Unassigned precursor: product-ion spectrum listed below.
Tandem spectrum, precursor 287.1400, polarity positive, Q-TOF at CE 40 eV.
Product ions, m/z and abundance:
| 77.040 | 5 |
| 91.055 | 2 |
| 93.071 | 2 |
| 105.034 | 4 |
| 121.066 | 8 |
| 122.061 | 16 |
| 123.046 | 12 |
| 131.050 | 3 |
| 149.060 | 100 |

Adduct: [M+H]+
Formula: C16H18N2O3
Name: N-[(2,3-dihydro-1,4-benzodioxin-6-yl)methyl]-3,5-dimethyl-1H-pyrrole-2-carboxamide
Smiles: Cc1cc(C)c(C(=O)NCc2ccc3c(c2)OCCO3)[nH]1
